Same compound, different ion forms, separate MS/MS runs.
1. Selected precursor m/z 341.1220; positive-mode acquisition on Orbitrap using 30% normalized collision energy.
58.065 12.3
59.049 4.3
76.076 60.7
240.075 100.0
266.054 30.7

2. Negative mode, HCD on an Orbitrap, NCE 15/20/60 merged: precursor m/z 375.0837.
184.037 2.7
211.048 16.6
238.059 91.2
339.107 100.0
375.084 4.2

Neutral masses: 340.1147 from 341.1220 as [M+H]+, 340.1143 from 375.0837 as [M+Cl]-.
formula	C15H15F3N4O2
fragments	from the [M+Cl]- precursor, 339.107 C15H14F3N4O2-; 238.059 C11H7F3N3-
smiles	CC(CO)NC(=O)Nc1cnc(-c2cccc(C(F)(F)F)c2)cn1
